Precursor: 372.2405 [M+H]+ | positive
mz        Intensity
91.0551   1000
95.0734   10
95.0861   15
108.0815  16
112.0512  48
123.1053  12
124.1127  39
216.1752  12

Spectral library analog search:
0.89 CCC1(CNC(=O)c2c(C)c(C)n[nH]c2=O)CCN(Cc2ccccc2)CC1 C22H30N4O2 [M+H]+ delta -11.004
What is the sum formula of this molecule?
C20H29N5O2
Can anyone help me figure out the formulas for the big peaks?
124.1127 C8H14N+, 112.0512 C4H6N3O+, 91.0551 C7H7+
Informative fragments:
91.0551 = benzyl/tropylium
What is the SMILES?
CCC1(CNC(=O)Cn2ncn(C)c2=O)CCN(Cc2ccccc2)CC1
MS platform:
Bruker timsTOF Pro 2
CE:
60 eV
CCS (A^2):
187.0
